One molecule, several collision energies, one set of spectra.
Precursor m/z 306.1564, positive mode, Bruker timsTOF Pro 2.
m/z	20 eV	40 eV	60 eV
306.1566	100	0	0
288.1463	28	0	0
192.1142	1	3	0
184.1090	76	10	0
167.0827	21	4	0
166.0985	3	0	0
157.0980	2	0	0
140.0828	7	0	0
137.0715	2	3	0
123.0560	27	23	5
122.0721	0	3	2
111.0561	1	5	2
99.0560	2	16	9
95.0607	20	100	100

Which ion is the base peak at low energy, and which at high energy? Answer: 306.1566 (C14H20N5O3+) and 95.0607 (C5H7N2+), respectively.
ADDUCT: [M+H]+
FORMULA: C14H19N5O3
SMILES: Cn1cc(OC2COCC2NC(=O)Cc2cc(C)[nH]n2)cn1
